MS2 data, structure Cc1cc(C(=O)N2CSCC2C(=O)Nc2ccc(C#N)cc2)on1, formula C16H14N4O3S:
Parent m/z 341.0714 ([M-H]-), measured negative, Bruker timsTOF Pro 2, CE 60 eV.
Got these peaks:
ProductMz,norm. int.
143.025,6
117.046,100
84.976,28
82.030,2
Ion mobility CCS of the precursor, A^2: 178.7
